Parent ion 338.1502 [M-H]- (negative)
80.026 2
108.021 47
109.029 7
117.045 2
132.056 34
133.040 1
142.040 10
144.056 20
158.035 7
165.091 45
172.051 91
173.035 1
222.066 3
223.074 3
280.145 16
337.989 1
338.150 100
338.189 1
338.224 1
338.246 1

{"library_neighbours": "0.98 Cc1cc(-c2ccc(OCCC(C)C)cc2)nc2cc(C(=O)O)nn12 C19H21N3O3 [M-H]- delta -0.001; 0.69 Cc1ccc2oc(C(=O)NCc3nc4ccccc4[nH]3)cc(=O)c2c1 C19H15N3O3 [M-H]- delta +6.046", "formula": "C19H21N3O3", "smiles": "c1c(OCCCC)cccc1OCC(=O)Nc1nc2ccccc2[nH]1", "instrument": "Orbitrap ID-X", "collision_energy": "NCE 20/30/60 merged"}
